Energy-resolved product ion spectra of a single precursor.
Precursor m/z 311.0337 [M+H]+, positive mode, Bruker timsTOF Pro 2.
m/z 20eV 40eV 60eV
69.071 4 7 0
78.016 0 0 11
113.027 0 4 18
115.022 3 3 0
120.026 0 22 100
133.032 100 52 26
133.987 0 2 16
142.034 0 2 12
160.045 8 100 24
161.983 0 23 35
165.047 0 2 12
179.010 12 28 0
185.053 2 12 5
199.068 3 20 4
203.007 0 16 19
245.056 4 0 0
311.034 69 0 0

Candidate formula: C10H12F2N2O3S2. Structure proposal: O=S1(=O)CC(CCSc2nc(O)cc(C(F)F)n2)C1.
